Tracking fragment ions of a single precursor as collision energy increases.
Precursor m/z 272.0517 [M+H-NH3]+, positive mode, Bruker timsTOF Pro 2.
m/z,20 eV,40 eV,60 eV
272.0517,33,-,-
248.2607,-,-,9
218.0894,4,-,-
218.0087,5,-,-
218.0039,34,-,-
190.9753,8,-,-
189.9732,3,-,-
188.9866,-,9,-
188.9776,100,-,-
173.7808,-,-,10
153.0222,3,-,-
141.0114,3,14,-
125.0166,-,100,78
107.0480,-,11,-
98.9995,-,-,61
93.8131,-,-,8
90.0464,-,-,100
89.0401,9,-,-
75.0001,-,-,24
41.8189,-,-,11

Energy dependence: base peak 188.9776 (C7H6ClO2S+) at low CE -> 90.0464 (C7H6+) at high CE.
Q: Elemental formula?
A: C12H17ClN2O2S
Q: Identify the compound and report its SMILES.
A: Cc1ccc(S(=O)(=O)N2CCC(N)CC2)c(Cl)c1
